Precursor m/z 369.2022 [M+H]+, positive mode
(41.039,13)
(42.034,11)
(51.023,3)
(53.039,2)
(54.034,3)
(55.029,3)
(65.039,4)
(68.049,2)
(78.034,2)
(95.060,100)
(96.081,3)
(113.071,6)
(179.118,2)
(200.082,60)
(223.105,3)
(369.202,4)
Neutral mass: 368.1961
Which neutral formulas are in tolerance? C17H34FO3PS (-0.3 ppm), C15H29FN2O7 (-2.6 ppm), C19H24N6O2 (-3.1 ppm); 29 CHNOPSFCl formulas within 5 ppm
Molecular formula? C19H24N6O2
Translate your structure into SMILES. O=C1NCCN1C1CCN(C(=O)c2ccc(-n3nc(C)cc3C)nc2)CC1
Instrument: Orbitrap ID-X, MSn scans merged into one pseudo-MS2
CE: stepped or merged NCE 20/30/40/60
